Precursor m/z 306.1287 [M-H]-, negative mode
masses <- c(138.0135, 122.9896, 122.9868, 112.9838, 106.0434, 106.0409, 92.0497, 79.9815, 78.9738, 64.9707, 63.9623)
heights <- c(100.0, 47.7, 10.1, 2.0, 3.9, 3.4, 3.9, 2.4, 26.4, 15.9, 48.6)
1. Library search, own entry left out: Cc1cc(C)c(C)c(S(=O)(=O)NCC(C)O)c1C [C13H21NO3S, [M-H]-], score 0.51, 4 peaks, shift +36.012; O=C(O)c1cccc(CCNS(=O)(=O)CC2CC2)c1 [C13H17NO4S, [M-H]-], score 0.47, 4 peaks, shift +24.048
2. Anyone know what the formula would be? C15H21N3O2S
3. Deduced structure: Cn1cc(CNS(=O)(=O)c2ccccc2C(C)(C)C)cn1
4. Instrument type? Bruker timsTOF Pro 2
5. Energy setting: 60 eV
6. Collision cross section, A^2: 173.8
